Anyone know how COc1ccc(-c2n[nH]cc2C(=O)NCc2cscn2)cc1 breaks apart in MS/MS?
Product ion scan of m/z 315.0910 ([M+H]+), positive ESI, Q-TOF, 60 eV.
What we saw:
77.039=13.4|103.042=14.8|130.051=16.1|146.061=100.0|158.049=84.9|
174.056=54.2|186.044=24.9|201.067=24.5
Ion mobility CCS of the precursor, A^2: 174.1
